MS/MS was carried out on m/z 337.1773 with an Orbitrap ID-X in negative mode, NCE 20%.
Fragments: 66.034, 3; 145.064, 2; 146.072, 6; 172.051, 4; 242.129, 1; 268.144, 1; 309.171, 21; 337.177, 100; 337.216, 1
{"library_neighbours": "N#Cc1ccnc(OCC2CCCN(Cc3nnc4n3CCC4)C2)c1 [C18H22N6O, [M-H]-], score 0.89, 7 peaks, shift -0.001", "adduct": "[M-H]-", "neutral_mass": "338.1855", "candidate_formulas": "C14H27FN2O6 (-2.2 ppm), C18H22N6O (-2.8 ppm), C11H27N6O4P (+4.2 ppm); 19 CHNOPSFCl formulas within 5 ppm", "formula": "C18H22N6O", "smiles": "Cc1nnnn1-c1cccc(NC(=O)C(CC(C)C)n2cccc2)c1"}
